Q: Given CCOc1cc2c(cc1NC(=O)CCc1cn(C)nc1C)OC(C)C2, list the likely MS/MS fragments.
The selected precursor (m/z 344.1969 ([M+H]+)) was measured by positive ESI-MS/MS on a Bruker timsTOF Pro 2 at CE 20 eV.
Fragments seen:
strong (>30%): 151.087 194.118 344.198
medium (5-30%): 109.077 165.079
